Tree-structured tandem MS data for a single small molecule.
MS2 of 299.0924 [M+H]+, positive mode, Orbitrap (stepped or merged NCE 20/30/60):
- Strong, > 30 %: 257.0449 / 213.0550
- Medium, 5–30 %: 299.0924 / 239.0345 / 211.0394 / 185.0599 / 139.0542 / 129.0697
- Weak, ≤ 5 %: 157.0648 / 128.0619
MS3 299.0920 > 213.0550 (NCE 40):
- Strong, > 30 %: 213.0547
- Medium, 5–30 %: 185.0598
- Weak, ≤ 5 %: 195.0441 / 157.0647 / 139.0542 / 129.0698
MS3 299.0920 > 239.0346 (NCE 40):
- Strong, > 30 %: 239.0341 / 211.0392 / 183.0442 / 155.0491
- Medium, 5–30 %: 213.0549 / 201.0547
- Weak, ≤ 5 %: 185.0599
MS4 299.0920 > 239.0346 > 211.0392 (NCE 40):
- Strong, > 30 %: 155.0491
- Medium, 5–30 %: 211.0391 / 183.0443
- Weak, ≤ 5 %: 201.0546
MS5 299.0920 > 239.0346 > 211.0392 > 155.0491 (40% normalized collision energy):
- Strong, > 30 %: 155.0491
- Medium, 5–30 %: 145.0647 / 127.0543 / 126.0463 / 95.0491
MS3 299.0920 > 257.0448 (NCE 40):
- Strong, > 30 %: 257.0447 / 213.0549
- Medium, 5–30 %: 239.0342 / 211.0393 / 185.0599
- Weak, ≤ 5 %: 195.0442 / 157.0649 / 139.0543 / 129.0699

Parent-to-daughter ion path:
C17H15O5+ -(C4H6O2)-> C13H9O3+
C17H15O5+ -(C3H8O)-> C14H7O4+ -(CO)-> C13H7O3+ -(C2O2)-> C11H7O+
C17H15O5+ -(C3H6)-> C14H9O5+
Q: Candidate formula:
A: C17H14O5
Q: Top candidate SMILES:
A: CC(C)Oc1ccc2c(=O)c3cc(C(=O)O)ccc3oc2c1
